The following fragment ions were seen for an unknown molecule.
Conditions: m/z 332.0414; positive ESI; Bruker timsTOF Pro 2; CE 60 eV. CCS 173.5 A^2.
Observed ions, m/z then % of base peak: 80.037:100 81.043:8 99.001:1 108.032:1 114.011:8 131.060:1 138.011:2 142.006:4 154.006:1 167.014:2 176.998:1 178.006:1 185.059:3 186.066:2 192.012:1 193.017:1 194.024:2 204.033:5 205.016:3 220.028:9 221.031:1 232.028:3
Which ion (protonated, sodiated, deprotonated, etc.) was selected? [M+H]+. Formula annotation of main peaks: 220.028 C10H7ClN3O+, 204.033 C10H7ClN3+, 80.037 C4H4N2+. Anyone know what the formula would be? C13H9ClF3N3O2. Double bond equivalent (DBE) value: 9. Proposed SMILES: O=C(Nc1ccc(Cl)cc1OCC(F)(F)F)c1ccnnc1. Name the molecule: N-[4-chloro-2-(2,2,2-trifluoroethoxy)phenyl]pyridazine-4-carboxamide.
